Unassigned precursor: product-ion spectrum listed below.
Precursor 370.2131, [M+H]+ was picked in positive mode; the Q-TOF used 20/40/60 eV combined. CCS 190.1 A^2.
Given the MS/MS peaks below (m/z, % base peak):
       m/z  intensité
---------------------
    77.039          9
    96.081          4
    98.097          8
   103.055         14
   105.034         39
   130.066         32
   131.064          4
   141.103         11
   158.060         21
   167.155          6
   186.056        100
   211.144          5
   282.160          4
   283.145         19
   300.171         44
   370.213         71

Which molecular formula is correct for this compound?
C21H27N3O3
Record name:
2-methyl-N-{[1-(2-methyl-5-phenyl-1,3-oxazole-4-carbonyl)piperidin-3-yl]methyl}propanamide
Candidate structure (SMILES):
Cc1nc(C(=O)N2CCCC(CNC(=O)C(C)C)C2)c(-c2ccccc2)o1
